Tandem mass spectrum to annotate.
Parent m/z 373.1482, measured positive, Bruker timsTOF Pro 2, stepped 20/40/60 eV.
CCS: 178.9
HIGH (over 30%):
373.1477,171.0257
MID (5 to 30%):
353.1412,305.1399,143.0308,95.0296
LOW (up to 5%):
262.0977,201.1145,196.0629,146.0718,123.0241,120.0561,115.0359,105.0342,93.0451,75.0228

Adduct [M+H]+ -> M = 373.1482 - 1.0073 = 372.1409 Da
Formula: C19H18F2N4O2, +3.1 ppm, RDBE 12 (one of 100 candidates at 10 ppm).
Assign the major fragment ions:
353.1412 C19H18FN4O2+, loss of hydrogen fluoride (FH)
305.1399 C18H17N4O+, loss of CH2F2O
171.0257 C8H5F2O2+, loss of C11H14N4
143.0308 C7H5F2O+, loss of C12H14N4O
95.0296 C6H4F+, loss of C13H15FN4O2
Parts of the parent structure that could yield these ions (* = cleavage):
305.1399 *c1cccc(C(=O)N2CCC(c3nnc4ccccn34)CC2)c1
171.0257 *C(=O)c1cccc(OC(F)F)c1
143.0308 *c1cccc(OC(F)F)c1
Identified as O=C(c1cccc(OC(F)F)c1)N1CCC(c2nnc3ccccn23)CC1 (molecular formula C19H18F2N4O2).
